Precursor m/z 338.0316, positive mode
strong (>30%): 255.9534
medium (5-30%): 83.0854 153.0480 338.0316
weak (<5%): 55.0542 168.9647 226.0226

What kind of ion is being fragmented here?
[M+H]+
Elemental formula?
C14H16BrN3S
Q: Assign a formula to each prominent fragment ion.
255.9534 C8H7BrN3S+, 153.0480 C7H9N2S+, 83.0854 C6H11+
Can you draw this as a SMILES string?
S=c1[nH]nc(-c2ccccc2Br)n1C1CCCCC1
MS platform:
Orbitrap ID-X
Which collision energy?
NCE 20
